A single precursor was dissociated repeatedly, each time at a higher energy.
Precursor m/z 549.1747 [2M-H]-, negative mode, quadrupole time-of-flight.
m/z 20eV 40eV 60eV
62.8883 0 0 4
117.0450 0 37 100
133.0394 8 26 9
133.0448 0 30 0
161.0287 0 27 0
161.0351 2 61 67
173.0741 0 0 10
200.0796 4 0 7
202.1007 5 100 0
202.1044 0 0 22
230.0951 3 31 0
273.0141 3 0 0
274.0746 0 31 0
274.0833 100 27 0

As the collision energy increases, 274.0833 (C13H12N3O4-) gives way to 117.0450 (C7H5N2-) as the dominant ion.
FORMULA: C13H13N3O4
SMILES: Cc1nc(C(=O)N2CCOCC2C(=O)O)ccc1C#N
